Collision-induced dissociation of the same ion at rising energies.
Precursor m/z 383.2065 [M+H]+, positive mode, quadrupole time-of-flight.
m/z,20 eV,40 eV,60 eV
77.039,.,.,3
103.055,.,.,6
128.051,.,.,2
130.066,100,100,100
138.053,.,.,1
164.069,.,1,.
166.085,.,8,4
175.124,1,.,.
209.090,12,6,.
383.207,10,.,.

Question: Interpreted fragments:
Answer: 209.090 C8H12F3N2O+
Question: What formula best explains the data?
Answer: C19H25F3N4O
Question: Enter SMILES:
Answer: CCN(Cc1ccc2[nH]ccc2c1)C(=O)NC1CCN(CC(F)(F)F)CC1
